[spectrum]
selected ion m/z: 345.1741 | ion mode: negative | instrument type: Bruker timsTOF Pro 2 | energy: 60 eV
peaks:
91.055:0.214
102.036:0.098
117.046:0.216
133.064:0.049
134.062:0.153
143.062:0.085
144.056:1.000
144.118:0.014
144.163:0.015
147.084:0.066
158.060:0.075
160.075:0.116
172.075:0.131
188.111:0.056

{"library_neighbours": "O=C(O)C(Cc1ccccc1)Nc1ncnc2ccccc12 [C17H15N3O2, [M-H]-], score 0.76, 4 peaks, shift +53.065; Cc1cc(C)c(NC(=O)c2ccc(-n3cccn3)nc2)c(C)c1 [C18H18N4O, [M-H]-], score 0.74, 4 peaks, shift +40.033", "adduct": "[M-H]-", "candidate_formulas": "C11H23FN10S (+0.5 ppm), C10H27FN6O4S (+4.4 ppm), C19H32Cl2O (-4.8 ppm), C21H22N4O (+5.8 ppm), C13H21F3N8 (-7.9 ppm); 44 CHNOPSFCl formulas within 10 ppm", "formula": "C21H22N4O", "precursor_ion": "C21H21N4O-", "fragments": "188.111 C12H14NO-; 147.084 C10H11O-; 143.062 C9H7N2-; 134.062 C8H8NO-; 102.036 C7H4N-; 91.055 C7H7-", "rdbe": "13", "smiles": "Cc1ccccc1C(=O)NC1CCN(c2cnc3ccccc3n2)CC1"}
